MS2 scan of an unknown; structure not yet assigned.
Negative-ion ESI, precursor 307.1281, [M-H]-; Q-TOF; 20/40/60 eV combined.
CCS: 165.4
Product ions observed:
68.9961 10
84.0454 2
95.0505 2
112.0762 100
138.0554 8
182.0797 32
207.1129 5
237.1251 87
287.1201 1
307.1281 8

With [M-H]- as the ion type, we get M = 307.1281 + 1.0073 = 308.1354.
formula_candidates=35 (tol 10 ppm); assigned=C13H19F3N2O3; error=+1.9 ppm; rdbe=4
Main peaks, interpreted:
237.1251 C12H17N2O3-, loss of CHF3
182.0797 C7H11F3NO-, loss of C6H7NO2
138.0554 C7H8NO2-, loss of C6H10F3NO
112.0762 C6H10NO-, loss of C7H8F3NO2
68.9961 CF3-, loss of C12H18N2O3
Fragment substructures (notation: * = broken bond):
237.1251 *C1(O)CCCN(C(=O)NC2C3COCC32)CC1
182.0797 *N1CCCC(O)(C(F)(F)F)CC1
138.0554 *C(=O)N1CCCC(*)(O)CC1
112.0762 *N1CCCC(*)(O)CC1
Verdict: O=C(NC1C2COCC21)N1CCCC(O)(C(F)(F)F)CC1 (formula C13H19F3N2O3).
